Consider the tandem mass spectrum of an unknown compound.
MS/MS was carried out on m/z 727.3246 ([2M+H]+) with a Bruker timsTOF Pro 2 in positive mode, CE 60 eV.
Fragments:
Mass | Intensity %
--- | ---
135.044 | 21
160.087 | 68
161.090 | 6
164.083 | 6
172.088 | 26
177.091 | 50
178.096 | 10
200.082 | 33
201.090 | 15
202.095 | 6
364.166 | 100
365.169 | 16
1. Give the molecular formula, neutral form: C21H21N3O3
2. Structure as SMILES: CC1(C)Cc2cccc(OCC(=O)Nc3ccc(-n4cccn4)cc3)c2O1
